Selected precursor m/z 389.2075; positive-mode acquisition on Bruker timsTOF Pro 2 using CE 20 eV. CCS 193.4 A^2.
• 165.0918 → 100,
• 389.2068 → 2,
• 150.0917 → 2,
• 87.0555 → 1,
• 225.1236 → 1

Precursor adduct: [M+H]+
Formulas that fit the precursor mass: C21H28N2O5 (+1.0 ppm), C13H33ClN6O3S (-5.4 ppm), C16H34FO7P (-6.2 ppm); 79 CHNOPSFCl formulas within 10 ppm
Best-fit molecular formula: C21H28N2O5
Anyone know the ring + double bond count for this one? 9
Candidate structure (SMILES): COc1ccc(C(C)NC(=O)NC(C)c2ccc(OC)c(OC)c2)cc1OC
Compound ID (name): 1,3-bis[1-(3,4-dimethoxyphenyl)ethyl]urea
